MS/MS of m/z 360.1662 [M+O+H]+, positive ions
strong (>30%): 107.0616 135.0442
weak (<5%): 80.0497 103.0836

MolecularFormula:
C17H21N5O3
SMILES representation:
CCc1nnc2n1CCN(CC(=O)NCc1ccc3c(c1)OCO3)C2
Instrument:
Bruker timsTOF Pro 2
CE:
60 eV
CCS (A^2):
184.3
